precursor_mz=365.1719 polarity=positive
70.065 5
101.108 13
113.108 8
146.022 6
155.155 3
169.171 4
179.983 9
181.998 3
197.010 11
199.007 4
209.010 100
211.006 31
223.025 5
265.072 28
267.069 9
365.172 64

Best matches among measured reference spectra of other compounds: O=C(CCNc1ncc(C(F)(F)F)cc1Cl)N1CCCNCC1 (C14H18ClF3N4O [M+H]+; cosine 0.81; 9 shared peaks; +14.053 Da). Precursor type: [M+H]+. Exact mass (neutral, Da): 364.1642. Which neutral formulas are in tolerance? C16H24ClF3N4 (+1.3 ppm), C16H26F2N2O3S (+3.9 ppm), C11H27ClF2N6OS (+6.2 ppm), C11H25ClN10S (-7.3 ppm), C9H23F3N8O2S (+8.1 ppm); 73 CHNOPSFCl formulas within 10 ppm. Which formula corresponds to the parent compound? C16H24ClF3N4. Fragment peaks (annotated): 265.072 C11H13ClF3N2+, 209.010 C7H5ClF3N2+, 101.108 C5H13N2+. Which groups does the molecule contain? tertiary amine, pyridine, piperazine, trifluoromethyl, aryl chloride. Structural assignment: CC(C)C(CNc1ncc(C(F)(F)F)cc1Cl)N1CCN(C)CC1. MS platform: Bruker timsTOF Pro 2. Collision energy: stepped 20/40/60 eV. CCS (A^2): 180.4.
